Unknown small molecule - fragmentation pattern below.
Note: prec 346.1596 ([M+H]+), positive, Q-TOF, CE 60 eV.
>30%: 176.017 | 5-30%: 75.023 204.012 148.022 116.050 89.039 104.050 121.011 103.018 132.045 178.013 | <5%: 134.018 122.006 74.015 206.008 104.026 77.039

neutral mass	345.1511
precursor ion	C18H24N3O2S+
formula	C18H23N3O2S
rdbe	9
groups	amide; secondary amine; benzene ring; piperidine; thiazole
smiles	CC(C)NC1CCCN(C(=O)c2cccc(Oc3nccs3)c2)C1
